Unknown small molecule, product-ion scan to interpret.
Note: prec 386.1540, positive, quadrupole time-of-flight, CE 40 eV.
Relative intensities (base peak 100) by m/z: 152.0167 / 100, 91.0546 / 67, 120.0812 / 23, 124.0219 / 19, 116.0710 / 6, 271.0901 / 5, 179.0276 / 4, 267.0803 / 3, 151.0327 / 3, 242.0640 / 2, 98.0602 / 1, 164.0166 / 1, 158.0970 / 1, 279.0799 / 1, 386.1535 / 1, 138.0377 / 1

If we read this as [M+H]+, the neutral should be 386.1540 - 1.0073 = 385.1467 Da.
Entry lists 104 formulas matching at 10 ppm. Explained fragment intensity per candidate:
C17H24FN3O4S -1.1 ppm, 97%
C11H25FN7O3PS +1.6 ppm, 99%
C20H23N3O3S +1.8 ppm, 100%
C10H21F2N9O3S +2.9 ppm, 98%
C16H27F3NO2PS +3.9 ppm, 98%
Coverage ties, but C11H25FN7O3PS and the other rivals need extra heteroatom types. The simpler C20H23N3O3S is right (+1.8 ppm; RDBE 11).
Here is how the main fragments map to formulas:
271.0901 C15H15N2OS+, loss of C5H9NO2
179.0276 C8H7N2OS+, loss of C12H17NO2
152.0167 C7H6NOS+, loss of C13H18N2O2
124.0219 C6H6NS+, loss of C14H18N2O3
120.0812 C8H10N+, loss of C12H14N2O3S
116.0710 C5H10NO2+, loss of C15H14N2OS
91.0546 C7H7+, loss of C13H17N3O3S; benzyl/tropylium
Rough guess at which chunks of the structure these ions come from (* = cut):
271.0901 *C(=O)C1CN(Cc2ccccc2)CC1c1nccs1
179.0276 *C(=O)C1CN(*)CC1c1nccs1
116.0710 *N1CCC(C(=O)O)C1
91.0546 *Cc1ccccc1
Compound: O=C(O)C1CCN(C(=O)C2CN(Cc3ccccc3)CC2c2nccs2)C1; Formula: C20H23N3O3S
